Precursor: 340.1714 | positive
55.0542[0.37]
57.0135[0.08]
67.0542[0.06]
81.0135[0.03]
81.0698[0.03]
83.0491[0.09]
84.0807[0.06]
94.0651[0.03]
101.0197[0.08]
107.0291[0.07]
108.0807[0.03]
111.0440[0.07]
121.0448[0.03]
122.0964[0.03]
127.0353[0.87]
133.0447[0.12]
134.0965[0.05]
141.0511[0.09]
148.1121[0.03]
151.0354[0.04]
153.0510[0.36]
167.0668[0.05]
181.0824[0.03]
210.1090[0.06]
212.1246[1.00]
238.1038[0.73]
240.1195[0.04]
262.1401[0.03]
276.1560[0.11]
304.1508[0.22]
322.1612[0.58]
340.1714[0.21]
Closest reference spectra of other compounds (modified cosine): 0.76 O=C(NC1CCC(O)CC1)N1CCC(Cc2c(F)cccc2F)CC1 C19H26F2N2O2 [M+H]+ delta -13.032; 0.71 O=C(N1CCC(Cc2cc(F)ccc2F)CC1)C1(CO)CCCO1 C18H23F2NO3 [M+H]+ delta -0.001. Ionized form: [M+H]+. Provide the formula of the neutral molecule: C18H23F2NO3. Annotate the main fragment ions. 322.1612 C18H22F2NO2+; 304.1508 C18H20F2NO+; 238.1038 C13H14F2NO+; 212.1246 C12H16F2N+; 153.0510 C9H7F2+; 133.0447 C9H6F+; 127.0353 C7H5F2+; 55.0542 C4H7+. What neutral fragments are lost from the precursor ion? H2O (water) to 322.1612, H4O2 (two waters) to 304.1508. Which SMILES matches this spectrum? O=C(C(O)C1(O)CCC1)N1CCC(Cc2cc(F)ccc2F)CC1. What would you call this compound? 1-{4-[(2,5-difluorophenyl)methyl]piperidin-1-yl}-2-hydroxy-2-(1-hydroxycyclobutyl)ethan-1-one. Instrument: Orbitrap ID-X, MSn scans merged into one pseudo-MS2. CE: stepped or merged NCE 20/30/40/60.
